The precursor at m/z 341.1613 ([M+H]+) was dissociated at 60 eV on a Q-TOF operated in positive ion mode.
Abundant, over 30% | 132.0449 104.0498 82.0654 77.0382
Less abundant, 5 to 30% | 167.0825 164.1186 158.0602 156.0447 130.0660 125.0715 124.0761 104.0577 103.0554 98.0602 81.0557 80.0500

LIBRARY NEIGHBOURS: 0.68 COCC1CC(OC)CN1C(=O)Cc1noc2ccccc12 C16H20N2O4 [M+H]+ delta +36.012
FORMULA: C18H20N4O3
RDBE: 11
SMILES: Cc1noc(C)c1C(C)NC(=O)N1CC(Oc2ccc(C#N)cc2)C1
